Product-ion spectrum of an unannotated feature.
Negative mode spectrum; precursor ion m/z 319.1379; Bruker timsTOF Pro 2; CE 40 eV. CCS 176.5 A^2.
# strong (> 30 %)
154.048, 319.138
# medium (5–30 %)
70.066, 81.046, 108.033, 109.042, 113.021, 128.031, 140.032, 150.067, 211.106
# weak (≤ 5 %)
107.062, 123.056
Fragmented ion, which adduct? [M-H]-. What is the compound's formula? C16H18F2N4O. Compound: 1-(3,4-difluorophenyl)-4-(5-methyl-1H-pyrazole-4-carbonyl)-1,4-diazepane. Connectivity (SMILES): Cc1[nH]ncc1C(=O)N1CCCN(c2ccc(F)c(F)c2)CC1.
